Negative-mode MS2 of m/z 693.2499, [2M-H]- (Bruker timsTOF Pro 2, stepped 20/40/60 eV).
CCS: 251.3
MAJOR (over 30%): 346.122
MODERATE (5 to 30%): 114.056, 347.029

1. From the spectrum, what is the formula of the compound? C17H18FN3O4
2. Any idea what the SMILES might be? O=C(O)C1CCN(C(=O)CCCc2nc(-c3ccc(F)cc3)no2)C1
3. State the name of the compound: 1-{4-[3-(4-fluorophenyl)-1,2,4-oxadiazol-5-yl]butanoyl}pyrrolidine-3-carboxylic acid
